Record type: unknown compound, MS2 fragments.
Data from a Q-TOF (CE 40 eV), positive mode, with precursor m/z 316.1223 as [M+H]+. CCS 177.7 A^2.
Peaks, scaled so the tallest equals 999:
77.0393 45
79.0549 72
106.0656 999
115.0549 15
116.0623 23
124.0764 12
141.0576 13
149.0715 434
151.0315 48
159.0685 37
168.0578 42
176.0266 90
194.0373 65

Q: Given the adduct [M+H]+, what is the neutral mass? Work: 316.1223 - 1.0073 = 315.1150 Da.
formula_candidates=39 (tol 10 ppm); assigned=C17H18ClN3O; error=+3.8 ppm; rdbe=10
Which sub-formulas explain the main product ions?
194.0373 C10H9ClNO+, loss of C7H10N2
176.0266 C10H7ClN+, loss of C7H12N2O
168.0578 C9H11ClN+, loss of C8H8N2O
151.0315 C9H8Cl+, loss of C8H11N3O
149.0715 C8H9N2O+, loss of C9H10ClN
106.0656 C7H8N+, loss of C10H11ClN2O
77.0393 C6H5+, loss of C11H14ClN3O; phenyl
We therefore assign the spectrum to Cc1cccc(CNC(=O)N2CCc3cc(Cl)ccc3C2)n1, a compound of formula C17H18ClN3O.
